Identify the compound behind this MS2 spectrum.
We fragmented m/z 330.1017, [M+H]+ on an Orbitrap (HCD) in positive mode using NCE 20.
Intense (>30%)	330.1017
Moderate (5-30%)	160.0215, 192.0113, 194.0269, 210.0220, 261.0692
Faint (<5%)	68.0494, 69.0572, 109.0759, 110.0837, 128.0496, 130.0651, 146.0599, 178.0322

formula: C15H15N5O2S
groups: sulfonamide, benzene ring, pyridine, pyrrolidine
smiles: O=S(=O)(c1cccc2cccnc12)N1CCC(n2ccnn2)C1
